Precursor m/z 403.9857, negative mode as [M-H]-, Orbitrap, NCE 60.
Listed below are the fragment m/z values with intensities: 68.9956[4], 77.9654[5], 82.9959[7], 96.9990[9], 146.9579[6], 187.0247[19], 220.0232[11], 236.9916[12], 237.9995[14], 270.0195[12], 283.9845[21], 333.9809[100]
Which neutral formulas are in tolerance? C13H9F6NO3S2 (+0.4 ppm), C13H2ClF2N9O3 (-1.8 ppm), C14H5F5N3O4P (-2.0 ppm), C9H11F3N5O4PS2 (-3.1 ppm), C17H9Cl2F4NO2 (-4.1 ppm); 102 CHNOPSFCl formulas within 5 ppm. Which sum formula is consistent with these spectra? C13H9F6NO3S2. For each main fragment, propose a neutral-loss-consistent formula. 146.9579 C4H3O2S2-, 82.9959 C4H3S-, 77.9654 NO2S-. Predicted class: Sulfanilides. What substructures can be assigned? alcohol, aniline nitrogen, sulfonamide, benzene ring, thiophene, trifluoromethyl. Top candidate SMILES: O=S(=O)(Nc1ccc(C(O)(C(F)(F)F)C(F)(F)F)cc1)c1cccs1.
